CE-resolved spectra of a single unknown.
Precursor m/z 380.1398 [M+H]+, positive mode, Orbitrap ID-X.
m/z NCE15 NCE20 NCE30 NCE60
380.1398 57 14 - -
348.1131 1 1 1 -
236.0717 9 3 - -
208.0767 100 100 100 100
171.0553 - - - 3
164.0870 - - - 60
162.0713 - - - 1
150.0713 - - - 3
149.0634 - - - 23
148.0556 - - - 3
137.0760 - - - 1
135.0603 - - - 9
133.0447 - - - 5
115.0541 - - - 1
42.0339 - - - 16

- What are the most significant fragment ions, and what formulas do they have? 208.0767 C11H11FNO2+, 164.0870 C10H11FN+, 149.0634 C9H8FN+, 42.0339 C2H4N+
- what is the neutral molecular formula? C21H18FN3O3
- Elucidated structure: COC(=O)N1CCc2ccc(F)cc2C1C(=O)Nc1cccc2cccnc12
